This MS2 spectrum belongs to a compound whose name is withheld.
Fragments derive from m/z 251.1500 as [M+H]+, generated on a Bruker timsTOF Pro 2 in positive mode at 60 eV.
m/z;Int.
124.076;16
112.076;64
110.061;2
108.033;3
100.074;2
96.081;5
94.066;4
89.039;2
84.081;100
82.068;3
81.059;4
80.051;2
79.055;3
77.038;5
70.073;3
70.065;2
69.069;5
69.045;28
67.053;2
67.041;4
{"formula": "C12H18N4O2", "groups": "amide, piperidine, pyrazole", "smiles": "NC(=O)C1CCCN(C(=O)CCn2cccn2)C1"}
